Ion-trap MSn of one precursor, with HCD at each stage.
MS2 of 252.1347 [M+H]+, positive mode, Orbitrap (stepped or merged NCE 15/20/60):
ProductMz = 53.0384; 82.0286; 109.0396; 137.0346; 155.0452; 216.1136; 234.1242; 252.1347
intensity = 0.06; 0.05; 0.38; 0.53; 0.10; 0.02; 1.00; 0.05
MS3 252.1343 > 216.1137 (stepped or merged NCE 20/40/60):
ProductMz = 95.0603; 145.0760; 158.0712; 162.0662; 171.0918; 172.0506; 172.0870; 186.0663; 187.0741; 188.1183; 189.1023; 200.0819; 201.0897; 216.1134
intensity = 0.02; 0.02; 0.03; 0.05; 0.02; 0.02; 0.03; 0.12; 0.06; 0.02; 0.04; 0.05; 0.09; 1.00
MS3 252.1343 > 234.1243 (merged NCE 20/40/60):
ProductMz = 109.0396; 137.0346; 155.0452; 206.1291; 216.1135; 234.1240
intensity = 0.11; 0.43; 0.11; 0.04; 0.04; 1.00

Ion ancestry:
C12H18N3O3+ -(H4O2)-> C12H14N3O+
C12H18N3O3+ -(H2O)-> C12H16N3O2+
formula	C12H17N3O3
smiles	CC1CCN(C(=O)c2c(C(=O)O)cnn2C)CC1
